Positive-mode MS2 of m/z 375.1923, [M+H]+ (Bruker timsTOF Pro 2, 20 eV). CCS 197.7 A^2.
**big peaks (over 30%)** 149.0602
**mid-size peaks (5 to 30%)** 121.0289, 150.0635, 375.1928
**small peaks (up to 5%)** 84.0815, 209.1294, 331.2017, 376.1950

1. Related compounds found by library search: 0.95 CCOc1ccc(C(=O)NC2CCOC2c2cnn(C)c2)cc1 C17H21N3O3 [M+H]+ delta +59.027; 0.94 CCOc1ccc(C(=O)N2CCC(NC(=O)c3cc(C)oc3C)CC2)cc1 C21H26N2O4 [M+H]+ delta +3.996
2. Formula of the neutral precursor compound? C20H26N2O5
3. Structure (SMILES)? CCOc1ccc(C(=O)N2CCC(NC(=O)C3(C(=O)O)CCC3)CC2)cc1
